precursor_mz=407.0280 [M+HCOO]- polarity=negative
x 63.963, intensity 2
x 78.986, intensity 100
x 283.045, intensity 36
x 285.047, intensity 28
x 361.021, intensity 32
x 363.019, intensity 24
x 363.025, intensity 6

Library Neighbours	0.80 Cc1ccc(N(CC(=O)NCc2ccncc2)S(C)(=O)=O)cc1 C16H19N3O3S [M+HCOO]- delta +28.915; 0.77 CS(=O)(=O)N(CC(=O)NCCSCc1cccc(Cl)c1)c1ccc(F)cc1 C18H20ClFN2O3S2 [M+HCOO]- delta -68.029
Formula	C13H19BrN2O3S
Fragments	361.021 C13H18BrN2O3S-; 283.045 C12H16BrN2O-; 78.986 CH3O2S-
Groups	amide; aniline nitrogen; sulfonamide; benzene ring; aryl bromide
Name	2-[N-(4-bromo-3-methylphenyl)methanesulfonamido]-N-(propan-2-yl)acetamide
Smiles	Cc1cc(N(CC(=O)NC(C)C)S(C)(=O)=O)ccc1Br
Instrument	Bruker timsTOF Pro 2
Collision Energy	20 eV
Ccs	179.8
